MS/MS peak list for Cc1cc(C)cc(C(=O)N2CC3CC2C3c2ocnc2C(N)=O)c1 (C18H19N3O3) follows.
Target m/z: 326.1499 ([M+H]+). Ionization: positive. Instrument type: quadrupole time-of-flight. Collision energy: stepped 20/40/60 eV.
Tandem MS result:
77.0389 (7, C6H5+), 79.0544 (8), 103.0543 (7, C8H7+), 105.0703 (43, C8H9+), 133.0655 (100, C9H9O+), 137.0714 (3, C7H9N2O+), 149.0714 (2, C8H9N2O+), 326.1504 (12, C18H20N3O3+)
Ion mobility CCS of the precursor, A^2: 172.7
